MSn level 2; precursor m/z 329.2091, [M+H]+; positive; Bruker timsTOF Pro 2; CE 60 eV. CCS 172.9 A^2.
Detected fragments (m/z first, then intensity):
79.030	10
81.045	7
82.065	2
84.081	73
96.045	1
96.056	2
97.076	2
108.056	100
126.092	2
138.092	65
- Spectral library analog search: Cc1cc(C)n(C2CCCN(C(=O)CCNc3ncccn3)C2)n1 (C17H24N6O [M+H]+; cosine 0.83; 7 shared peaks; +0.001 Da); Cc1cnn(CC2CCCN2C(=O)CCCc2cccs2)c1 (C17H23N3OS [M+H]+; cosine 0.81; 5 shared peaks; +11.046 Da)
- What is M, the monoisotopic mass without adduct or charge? 328.2012
- Molecular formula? C17H24N6O
- Fragmentation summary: 138.092 C8H12NO+; 108.056 C5H6N3+; 84.081 C5H10N+; 81.045 C4H5N2+; 79.030 C4H3N2+
- Proposed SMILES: Cc1cc(C)n(CC2CCCN2C(=O)CCNc2ncccn2)n1
